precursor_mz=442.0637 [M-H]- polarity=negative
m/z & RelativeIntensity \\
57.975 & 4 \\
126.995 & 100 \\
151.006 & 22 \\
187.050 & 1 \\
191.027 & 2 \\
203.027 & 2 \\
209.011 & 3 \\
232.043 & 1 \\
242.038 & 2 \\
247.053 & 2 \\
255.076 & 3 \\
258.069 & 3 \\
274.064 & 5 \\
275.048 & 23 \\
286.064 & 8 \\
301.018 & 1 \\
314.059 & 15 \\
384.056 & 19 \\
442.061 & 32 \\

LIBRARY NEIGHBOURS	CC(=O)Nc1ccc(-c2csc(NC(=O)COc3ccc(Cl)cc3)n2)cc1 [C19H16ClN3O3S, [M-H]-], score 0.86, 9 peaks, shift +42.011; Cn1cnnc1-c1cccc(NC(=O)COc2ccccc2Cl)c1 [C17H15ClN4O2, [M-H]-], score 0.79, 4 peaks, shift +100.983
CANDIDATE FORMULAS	C21H18ClN3O4S (+0.7 ppm), C24H15Cl2N5 (+1.2 ppm), C13H16F3N5O7S (-2.9 ppm); 159 CHNOPSFCl formulas within 5 ppm
FORMULA	C21H18ClN3O4S
FRAGMENTS	384.056 C19H15ClN3O2S-
CLASS	Benzoxazines / Benzoxazinones
GROUPS	amide, lactam, benzene ring, thiazole, aryl chloride
SMILES	Cc1sc(NC(=O)COc2ccc(Cl)cc2)nc1-c1ccc2c(c1)NC(=O)C(C)O2
INSTRUMENT	Orbitrap ID-X
COLLISION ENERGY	merged NCE 20/30/60
